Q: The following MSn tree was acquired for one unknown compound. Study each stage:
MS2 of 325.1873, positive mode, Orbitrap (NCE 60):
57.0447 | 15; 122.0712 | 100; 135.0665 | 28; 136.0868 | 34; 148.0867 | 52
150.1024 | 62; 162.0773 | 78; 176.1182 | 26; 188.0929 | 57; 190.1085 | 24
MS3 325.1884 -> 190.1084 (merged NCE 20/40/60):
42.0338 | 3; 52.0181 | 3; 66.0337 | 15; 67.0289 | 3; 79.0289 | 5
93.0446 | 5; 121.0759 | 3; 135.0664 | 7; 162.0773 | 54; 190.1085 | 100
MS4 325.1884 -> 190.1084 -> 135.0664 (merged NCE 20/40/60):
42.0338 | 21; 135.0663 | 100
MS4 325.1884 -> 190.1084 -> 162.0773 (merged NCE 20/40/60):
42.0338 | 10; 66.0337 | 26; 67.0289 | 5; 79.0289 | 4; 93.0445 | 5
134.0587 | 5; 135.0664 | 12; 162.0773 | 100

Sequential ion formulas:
C16H21N8+ -(C7H9N3)-> C9H12N5+ -(C3H5N)-> C6H7N4+
C16H21N8+ -(C7H9N3)-> C9H12N5+ -(C2H4)-> C7H8N5+
Which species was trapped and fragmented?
[M+H]+
Which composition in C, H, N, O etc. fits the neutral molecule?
C16H20N8
Deduced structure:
c12ccc(N3CCCN(c4nccc(C)n4)CC3)nn1c(C)nn2
